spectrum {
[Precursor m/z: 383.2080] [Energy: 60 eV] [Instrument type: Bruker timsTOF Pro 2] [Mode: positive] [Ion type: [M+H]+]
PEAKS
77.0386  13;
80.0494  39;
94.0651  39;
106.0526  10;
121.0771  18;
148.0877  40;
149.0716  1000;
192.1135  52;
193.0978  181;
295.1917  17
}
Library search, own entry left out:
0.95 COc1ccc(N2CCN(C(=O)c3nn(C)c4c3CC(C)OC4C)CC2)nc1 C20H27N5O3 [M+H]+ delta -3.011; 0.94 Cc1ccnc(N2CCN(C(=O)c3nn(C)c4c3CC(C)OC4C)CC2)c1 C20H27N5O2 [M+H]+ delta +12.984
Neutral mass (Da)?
382.2005
Formula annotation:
C21H26N4O3
Assign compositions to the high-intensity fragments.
193.0978 C10H13N2O2+; 192.1135 C10H14N3O+; 149.0716 C8H9N2O+
Annotated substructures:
amide, lactam, benzene ring, piperazine, pyrazole
Report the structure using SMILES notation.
Cc1ccc(N2CCN(C(=O)c3nn(C)c4c3CC(C)OC4C)CC2=O)cc1
